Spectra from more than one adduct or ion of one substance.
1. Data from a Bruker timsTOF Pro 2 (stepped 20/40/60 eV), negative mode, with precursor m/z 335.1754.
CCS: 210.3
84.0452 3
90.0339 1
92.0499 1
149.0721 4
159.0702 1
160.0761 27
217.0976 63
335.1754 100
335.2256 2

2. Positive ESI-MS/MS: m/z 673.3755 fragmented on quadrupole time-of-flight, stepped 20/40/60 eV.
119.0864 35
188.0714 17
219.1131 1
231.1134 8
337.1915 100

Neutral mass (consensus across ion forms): 336.1827 from 335.1754 as [M-H]-; 336.1841 from 673.3755 as [2M+H]+
1. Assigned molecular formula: C21H24N2O2
2. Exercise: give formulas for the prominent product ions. from the [2M+H]+ precursor, 337.1915 C21H25N2O2+; 231.1134 C13H15N2O2+; 188.0714 C11H10NO2+; 119.0864 C9H11+
3. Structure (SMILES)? C(=O)(Nc1cccc(C(=O)N(C)Cc2c(C)cccc2C)c1)C1CC1
